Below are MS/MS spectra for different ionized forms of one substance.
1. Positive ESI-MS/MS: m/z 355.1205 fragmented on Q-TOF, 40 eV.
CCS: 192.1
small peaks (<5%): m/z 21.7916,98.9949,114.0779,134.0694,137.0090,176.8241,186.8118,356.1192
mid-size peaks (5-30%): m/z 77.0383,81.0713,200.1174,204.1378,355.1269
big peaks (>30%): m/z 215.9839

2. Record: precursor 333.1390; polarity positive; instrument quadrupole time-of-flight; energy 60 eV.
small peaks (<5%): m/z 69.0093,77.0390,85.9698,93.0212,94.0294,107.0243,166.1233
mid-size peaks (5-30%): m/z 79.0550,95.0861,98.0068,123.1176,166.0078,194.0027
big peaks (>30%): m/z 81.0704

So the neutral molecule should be 332.1313 from 355.1205 as [M+Na]+, 332.1317 from 333.1390 as [M+H]+.
1. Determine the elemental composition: C16H20N4O2S
2. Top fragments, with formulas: from the [M+Na]+ precursor, 215.9839 C7H3N3NaO2S+, 81.0713 C6H9+, 77.0383 C6H5+
3. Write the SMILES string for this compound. CC1CC2CCCCC2N1C(=O)Nc1nnc(-c2ccco2)s1
